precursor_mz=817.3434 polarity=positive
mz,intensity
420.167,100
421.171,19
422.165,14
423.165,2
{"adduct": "[2M+Na]+", "formula": "C19H28ClN3O4", "instrument": "Bruker timsTOF Pro 2", "collision_energy": "20 eV", "ccs": "262.1"}
